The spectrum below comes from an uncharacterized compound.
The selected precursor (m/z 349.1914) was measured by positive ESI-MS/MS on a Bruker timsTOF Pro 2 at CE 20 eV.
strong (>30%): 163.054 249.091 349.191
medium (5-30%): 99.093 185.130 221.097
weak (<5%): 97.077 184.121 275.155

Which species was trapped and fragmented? [M+H]+. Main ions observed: 249.091 C9H17N2O4S+; 185.130 C9H17N2O2+; 99.093 C5H11N2+. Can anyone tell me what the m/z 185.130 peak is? C9H17N2O2+. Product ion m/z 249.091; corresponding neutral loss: C5H12N2. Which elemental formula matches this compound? C14H28N4O4S. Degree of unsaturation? 3. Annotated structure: CCOC(=O)C(C)N1CCN(S(=O)(=O)N2CCN(C)CC2)CC1.
